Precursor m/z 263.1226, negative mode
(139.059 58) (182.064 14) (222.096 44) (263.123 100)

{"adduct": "[M-H]-", "formula": "C14H20N2OS", "rdbe": "6", "smiles": "CCC(CC#N)NC(=O)c1ccc(C(C)(C)C)s1", "instrument": "Bruker timsTOF Pro 2", "collision_energy": "20 eV", "ccs": "170.5"}
